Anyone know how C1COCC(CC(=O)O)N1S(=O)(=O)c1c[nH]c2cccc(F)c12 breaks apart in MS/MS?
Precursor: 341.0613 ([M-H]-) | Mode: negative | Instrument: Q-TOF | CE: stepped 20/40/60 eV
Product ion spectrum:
m/e	norm. int.	label
113.027	5
114.034	3	C8H4N-
133.033	22
134.041	44	C8H5FN-
144.066	5	C6H10NO3-
149.028	5	C5H9O3S-
164.002	5	C4H6NO4S-
176.052	3
196.995	9	C8H4FNO2S-
206.013	4	C6H8NO5S-
239.029	4
261.105	9
297.072	23	C13H14FN2O3S-
341.062	100	C14H14FN2O5S-
